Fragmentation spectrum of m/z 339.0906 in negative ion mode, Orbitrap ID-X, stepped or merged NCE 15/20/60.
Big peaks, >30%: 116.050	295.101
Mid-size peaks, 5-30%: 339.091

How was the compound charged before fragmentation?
[M-H]-
Exact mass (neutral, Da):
340.0979
Which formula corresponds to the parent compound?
C19H17ClN2O2
Peak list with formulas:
295.101 C18H16ClN2-; 116.050 C8H6N-
What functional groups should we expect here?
lactam, alcohol, benzene ring, indole, aryl chloride
SMILES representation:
CCCN1C(=O)C(O)(c2c[nH]c3ccccc23)c2cc(Cl)ccc21
